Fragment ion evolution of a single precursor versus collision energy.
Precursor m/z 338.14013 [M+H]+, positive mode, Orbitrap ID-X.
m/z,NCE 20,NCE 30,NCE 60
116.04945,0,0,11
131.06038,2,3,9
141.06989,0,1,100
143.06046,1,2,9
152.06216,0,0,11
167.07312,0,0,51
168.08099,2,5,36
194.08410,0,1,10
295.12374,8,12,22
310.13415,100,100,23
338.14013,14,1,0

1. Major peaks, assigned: 152.06216 C12H8+; 116.04945 C8H6N+
2. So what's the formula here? C21H15N5
3. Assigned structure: c1ccc(-c2ccc(-n3nnnc3-c3c[nH]c4ccccc34)cc2)cc1
